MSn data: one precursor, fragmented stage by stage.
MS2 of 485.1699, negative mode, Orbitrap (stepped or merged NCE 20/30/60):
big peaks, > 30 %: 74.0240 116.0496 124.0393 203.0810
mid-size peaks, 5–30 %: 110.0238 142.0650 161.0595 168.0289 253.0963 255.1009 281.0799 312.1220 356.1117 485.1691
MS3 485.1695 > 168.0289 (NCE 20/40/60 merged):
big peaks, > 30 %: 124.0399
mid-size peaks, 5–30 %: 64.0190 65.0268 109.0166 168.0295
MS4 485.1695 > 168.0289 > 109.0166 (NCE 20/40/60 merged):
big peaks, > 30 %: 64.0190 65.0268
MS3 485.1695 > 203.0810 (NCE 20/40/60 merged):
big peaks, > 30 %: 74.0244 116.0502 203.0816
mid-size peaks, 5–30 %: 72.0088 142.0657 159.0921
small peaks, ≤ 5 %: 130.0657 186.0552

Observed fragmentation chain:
C28H25N2O6- -(C17H14O4)-> C11H11N2O2-
{"adduct": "[M-H]-", "formula": "C28H26N2O6", "class": "Phenylpropanoids and polyketides > Coumarins and derivatives", "smiles": "C(Cc1c[nH]c2ccccc12)(NC(=O)CCc1c(C)c2cc3c(C)c(C)oc3cc2oc1=O)C(=O)O", "name": "EiM07-28450"}
